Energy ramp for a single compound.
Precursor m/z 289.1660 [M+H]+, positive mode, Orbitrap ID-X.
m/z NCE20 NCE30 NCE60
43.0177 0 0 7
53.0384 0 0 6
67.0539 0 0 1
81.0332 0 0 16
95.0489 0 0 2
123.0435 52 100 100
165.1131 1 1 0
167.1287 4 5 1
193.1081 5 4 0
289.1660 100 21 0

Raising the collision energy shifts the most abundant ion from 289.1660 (C15H21N4O2+) to 123.0435 (C7H7O2+).
MS2 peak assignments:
123.0435 C7H7O2+, 81.0332 C5H5O+
Which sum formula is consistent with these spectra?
C15H20N4O2
Canonical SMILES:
Cc1cc(C(=O)N2CCN(c3nccn3C)CC2)c(C)o1
